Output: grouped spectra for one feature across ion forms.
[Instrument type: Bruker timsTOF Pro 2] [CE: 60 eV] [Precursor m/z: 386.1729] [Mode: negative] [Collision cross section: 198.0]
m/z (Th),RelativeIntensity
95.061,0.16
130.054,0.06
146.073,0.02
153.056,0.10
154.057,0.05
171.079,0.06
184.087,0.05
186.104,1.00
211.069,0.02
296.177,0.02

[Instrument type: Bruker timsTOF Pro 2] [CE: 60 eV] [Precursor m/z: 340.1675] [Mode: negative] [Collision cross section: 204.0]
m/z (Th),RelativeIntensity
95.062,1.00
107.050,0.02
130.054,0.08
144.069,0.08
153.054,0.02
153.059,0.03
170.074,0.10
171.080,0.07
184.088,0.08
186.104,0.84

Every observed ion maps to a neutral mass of 341.1747 from 386.1729 as [M+HCOO]-, 341.1748 from 340.1675 as [M-H]-.
{"formula": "C19H23N3O3", "fragments": "from the [M-H]- precursor, 186.104 C11H12N3-, 184.088 C11H10N3-, 171.080 C12H11O-, 170.074 C10H8N3-, 95.062 C5H7N2-", "smiles": "Cc1cc(C)n(-c2cccc(NC(=O)C3CCC(C(=O)O)CC3)c2)n1"}
